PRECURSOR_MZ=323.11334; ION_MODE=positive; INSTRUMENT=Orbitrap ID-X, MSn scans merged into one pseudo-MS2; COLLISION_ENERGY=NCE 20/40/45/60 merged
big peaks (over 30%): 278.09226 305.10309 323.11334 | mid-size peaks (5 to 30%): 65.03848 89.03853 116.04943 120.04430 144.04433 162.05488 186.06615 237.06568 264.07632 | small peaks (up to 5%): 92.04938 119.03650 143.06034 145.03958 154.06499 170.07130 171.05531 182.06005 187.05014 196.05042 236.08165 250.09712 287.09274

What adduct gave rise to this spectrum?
[M+H]+
What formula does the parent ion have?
C17H15N4O3+
Candidate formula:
C17H14N4O3
Q: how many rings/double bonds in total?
13
What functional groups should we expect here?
carboxylic acid; phenol; aniline nitrogen; benzene ring; pyrimidine
Which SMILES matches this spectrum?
O=C(O)c1ccccc1Nc1ccnc(Nc2cccc(O)c2)n1
Proper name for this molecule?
4-anilinopyrimidine 8c
